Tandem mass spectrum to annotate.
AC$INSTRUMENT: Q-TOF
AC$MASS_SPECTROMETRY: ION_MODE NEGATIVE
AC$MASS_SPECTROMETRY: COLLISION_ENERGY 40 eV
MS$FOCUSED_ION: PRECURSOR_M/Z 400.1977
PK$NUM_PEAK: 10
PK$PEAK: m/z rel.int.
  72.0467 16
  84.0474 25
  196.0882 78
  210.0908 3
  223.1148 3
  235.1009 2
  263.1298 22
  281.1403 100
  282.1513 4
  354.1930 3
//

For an [M+HCOO]- ion, the uncharged species has mass 400.1977 - 44.9982 = 355.1995 Da.
Searched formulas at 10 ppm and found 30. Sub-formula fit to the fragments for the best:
C14H26ClN9 -1.3 ppm, 68%
C19H25N5O2 -3.7 ppm, 100%
C10H27FN9O2P -4.1 ppm, 99%
C22H29NOS +7.1 ppm, 100%
Tied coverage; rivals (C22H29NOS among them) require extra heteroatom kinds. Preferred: C19H25N5O2, -3.7 ppm, RDBE 10.
Can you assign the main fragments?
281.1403 C16H17N4O-, loss of C4H9NO3
263.1298 C16H15N4-, loss of C4H11NO4
196.0882 C12H10N3-, loss of C8H16N2O4
84.0474 C4H6NO-, loss of C16H20N4O3
72.0467 C3H6NO-, loss of C17H20N4O3
Here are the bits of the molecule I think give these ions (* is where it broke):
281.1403 *C1(O)CCCN(c2nc(-c3ccncc3)nc(C)c2C)C1
263.1298 *C1(*)CCCN(c2nc(-c3ccncc3)nc(C)c2C)C1
72.0467 *CC(=O)NC
We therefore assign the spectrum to c1cnccc1-c1nc(C)c(C)c(N2CCCC(O)(CC(=O)NC)C2)n1, a compound of formula C19H25N5O2.
